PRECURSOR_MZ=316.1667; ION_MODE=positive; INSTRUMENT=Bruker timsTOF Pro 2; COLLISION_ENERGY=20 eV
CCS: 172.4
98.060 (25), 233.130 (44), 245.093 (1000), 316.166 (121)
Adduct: [M+H]+
Neutral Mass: 315.1583
Formula: C17H21N3O3
Fragments: 245.093 C13H13N2O3+, 233.130 C13H17N2O2+
Groups: amide, methoxy, aniline nitrogen, benzene ring, pyrrolidine
Smiles: COc1ccc(C(=O)N2CCCC2)cc1NCc1cc(C)on1
